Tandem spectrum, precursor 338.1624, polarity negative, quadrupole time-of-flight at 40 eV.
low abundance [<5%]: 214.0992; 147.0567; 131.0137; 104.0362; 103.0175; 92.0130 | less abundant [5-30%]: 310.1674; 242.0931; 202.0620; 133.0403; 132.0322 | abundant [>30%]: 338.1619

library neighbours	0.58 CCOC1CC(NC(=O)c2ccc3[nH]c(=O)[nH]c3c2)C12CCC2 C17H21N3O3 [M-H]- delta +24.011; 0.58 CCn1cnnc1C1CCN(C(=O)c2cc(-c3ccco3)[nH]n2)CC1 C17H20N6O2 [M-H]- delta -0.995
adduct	[M-H]-
candidate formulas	C10H23ClFN9O (-0.4 ppm), C18H21N5O2 (+0.4 ppm), C17H25NO6 (+4.4 ppm), C15H27F2NO3S (+5.0 ppm); 31 CHNOPSFCl formulas within 10 ppm
formula	C18H21N5O2
fragments	310.1674 C17H20N5O-; 242.0931 C13H12N3O2-; 202.0620 C10H8N3O2-; 147.0567 C8H7N2O-; 133.0403 C7H5N2O-
neutral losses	CO (carbon monoxide) to 310.1674
smiles	Cn1ccnc1CC1CCCN(C(=O)c2cc(-c3ccco3)[nH]n2)C1
